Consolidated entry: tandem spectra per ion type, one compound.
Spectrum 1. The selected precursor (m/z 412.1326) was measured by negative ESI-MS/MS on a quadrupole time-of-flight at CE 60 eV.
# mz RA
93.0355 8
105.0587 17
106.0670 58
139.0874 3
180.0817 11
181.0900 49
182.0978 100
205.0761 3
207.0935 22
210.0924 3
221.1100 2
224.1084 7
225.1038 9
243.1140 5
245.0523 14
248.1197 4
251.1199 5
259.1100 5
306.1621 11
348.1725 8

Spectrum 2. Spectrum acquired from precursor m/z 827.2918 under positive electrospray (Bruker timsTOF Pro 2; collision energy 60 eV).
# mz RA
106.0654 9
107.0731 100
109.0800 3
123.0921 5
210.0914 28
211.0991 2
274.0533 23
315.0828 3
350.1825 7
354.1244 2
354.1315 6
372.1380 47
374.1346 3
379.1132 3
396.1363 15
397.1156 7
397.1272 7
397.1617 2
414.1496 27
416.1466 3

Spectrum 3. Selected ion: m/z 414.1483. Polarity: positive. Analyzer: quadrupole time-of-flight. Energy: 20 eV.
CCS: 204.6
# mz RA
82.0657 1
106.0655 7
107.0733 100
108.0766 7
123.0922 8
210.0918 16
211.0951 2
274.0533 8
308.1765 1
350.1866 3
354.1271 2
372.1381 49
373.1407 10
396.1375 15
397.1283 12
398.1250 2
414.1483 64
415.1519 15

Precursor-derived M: 413.1399 from 412.1326 as [M-H]-; 413.1423 from 827.2918 as [2M+H]+; 413.1410 from 414.1483 as [M+H]+.
formula: C21H23N3O4S
fragments: from the [M-H]- precursor, 245.0523 C13H11NO2S-, 207.0935 C14H11N2-, 182.0978 C13H12N-, 106.0670 C7H8N-, 105.0587 C7H7N-
smiles: Cc1ccc(NS(=O)(=O)c2ccc(C(=O)N3C4CCC3CC(=O)NC4)cc2)cc1
